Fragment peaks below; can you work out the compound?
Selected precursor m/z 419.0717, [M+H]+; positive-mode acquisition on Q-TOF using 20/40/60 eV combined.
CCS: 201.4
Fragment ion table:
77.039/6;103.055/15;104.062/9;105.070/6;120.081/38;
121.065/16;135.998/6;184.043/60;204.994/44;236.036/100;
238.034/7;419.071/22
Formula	C17H17F3N2O3S2
Smiles	CC(c1ccc(S(N)(=O)=O)cc1)N(C)C(=O)c1ccc(SC(F)(F)F)cc1
